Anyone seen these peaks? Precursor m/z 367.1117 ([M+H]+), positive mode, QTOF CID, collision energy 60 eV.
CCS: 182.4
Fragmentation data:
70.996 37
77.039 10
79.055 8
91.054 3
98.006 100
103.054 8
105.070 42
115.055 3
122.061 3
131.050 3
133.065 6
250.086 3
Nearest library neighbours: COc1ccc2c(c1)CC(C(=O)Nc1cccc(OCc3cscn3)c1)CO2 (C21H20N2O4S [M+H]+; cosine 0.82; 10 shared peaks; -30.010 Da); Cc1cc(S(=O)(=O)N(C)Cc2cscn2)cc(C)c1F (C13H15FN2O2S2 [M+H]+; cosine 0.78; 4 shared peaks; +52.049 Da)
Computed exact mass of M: 366.1038
Which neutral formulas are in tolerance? C12H26Cl2FN2O3P (+0.6 ppm), C20H18N2O3S (+1.7 ppm), C12H23ClN6OS2 (-5.2 ppm), C16H24ClFO4S (-6.5 ppm), C19H17F3O4 (-9.5 ppm); 133 CHNOPSFCl formulas within 10 ppm
Based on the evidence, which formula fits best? C20H18N2O3S
Fragment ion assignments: 105.070 C8H9+; 103.054 C8H7+; 98.006 C4H4NS+; 79.055 C6H7+; 77.039 C6H5+
What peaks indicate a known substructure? 91.054 = benzyl/tropylium; 77.039 = phenyl
Tentative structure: O=C(Nc1cccc(OCc2cscn2)c1)C1COc2ccccc2C1
